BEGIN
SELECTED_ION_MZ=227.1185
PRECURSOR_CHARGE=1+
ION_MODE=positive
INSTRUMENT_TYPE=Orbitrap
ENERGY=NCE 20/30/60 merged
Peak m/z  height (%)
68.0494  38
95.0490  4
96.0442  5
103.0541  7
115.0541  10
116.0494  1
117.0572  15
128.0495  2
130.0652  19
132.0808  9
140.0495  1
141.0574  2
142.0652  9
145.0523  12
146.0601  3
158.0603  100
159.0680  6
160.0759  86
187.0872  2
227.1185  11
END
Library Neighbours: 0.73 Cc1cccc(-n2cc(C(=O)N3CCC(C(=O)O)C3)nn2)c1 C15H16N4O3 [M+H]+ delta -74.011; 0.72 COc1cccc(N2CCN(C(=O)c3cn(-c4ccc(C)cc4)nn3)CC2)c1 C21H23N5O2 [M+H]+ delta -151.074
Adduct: [M+H]+
Candidate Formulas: C6H16ClFN6 (+1.4 ppm), C11H15FN2O2 (-2.4 ppm), C14H14N2O (+2.7 ppm); 4 CHNOPSFCl formulas within 5 ppm
Formula: C14H14N2O
Fragments: 160.0759 C10H10NO+, 158.0603 C10H8NO+, 68.0494 C4H6N+
Smiles: C#CCN(C)Cc1ccc(O)c2ncccc12
